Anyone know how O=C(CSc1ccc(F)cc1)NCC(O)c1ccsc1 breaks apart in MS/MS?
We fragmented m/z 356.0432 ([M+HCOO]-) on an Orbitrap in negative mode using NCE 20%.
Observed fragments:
44.9976 50
72.9746 14
90.9850 65
127.0012 21
142.9982 6
168.0111 23
226.0326 7
310.0355 100
